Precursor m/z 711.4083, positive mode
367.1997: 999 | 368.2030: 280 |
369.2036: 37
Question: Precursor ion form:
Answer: [2M+Na]+
Question: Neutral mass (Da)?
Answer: 344.2100
Question: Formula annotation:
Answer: C20H28N2O3
Question: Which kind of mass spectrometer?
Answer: Bruker timsTOF Pro 2
Question: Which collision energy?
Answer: 40 eV
Question: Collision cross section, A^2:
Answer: 270.1
